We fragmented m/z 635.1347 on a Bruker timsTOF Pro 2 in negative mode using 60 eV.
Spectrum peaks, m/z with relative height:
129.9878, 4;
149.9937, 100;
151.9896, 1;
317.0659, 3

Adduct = [2M-H]-
Neutral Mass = 318.0711
Formula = C10H12F2N6O2S
Precursor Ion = C20H23F4N12O4S2-
Fragments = 129.9878 C3HFN3S-
Smiles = Cc1noc(C(C)(C)NC(=O)Nc2nnc(C(F)F)s2)n1
